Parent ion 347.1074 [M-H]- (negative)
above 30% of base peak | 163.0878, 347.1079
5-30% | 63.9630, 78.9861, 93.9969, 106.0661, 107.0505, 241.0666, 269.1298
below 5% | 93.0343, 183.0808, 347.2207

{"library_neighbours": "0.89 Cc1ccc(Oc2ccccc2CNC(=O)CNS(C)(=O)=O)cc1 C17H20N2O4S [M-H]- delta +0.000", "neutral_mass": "348.1144", "formula": "C17H20N2O4S", "fragments": "241.0666 C10H13N2O3S-; 163.0878 C9H11N2O-; 107.0505 C7H7O-; 106.0661 C7H8N-; 78.9861 CH3O2S-", "groups": "amide, sulfonamide, benzene ring", "smiles": "Cc1ccccc1Oc1ccccc1CNC(=O)CNS(C)(=O)=O", "name": "2-methanesulfonamido-N-{[2-(2-methylphenoxy)phenyl]methyl}acetamide", "instrument": "Bruker timsTOF Pro 2", "collision_energy": "stepped 20/40/60 eV", "ccs": "183.1"}
